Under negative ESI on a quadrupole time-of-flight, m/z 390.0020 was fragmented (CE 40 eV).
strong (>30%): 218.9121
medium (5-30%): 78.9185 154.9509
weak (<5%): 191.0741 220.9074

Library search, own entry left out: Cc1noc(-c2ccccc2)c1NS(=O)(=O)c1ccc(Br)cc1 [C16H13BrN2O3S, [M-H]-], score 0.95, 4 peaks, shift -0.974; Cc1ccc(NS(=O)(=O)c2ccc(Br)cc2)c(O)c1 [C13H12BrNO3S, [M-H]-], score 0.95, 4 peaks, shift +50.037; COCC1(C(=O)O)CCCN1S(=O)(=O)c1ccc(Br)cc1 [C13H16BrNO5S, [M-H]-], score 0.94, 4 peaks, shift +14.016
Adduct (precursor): [M+HCOO]-
From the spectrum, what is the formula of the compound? C13H16BrNO3S
Give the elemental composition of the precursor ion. C14H17BrNO5S-
What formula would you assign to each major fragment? 218.9121 C6H4BrO2S-, 154.9509 C6H4Br-, 78.9185 Br-
Are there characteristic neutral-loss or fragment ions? 78.9185 = bromide
Best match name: 3-(3-bromobenzenesulfonyl)-N-(2-methylprop-2-en-1-yl)propanamide
SMILES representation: C=C(C)CNC(=O)CCS(=O)(=O)c1cccc(Br)c1
